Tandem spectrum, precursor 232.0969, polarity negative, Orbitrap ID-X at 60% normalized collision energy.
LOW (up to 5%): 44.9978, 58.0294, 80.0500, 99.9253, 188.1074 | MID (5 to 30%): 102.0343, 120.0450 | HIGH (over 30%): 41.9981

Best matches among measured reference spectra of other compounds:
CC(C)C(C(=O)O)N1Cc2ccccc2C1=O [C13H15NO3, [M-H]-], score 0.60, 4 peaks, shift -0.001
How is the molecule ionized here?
[M-H]-
Neutral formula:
C13H15NO3
Fragmentation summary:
188.1074 C12H14NO-, 120.0450 C7H6NO-, 102.0343 C7H4N-, 44.9978 CHO2-, 41.9981 CNO-
List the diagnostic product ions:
41.9981 = cyanate
Report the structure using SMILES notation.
O=C(O)C1CCCN(C(=O)c2ccccc2)C1
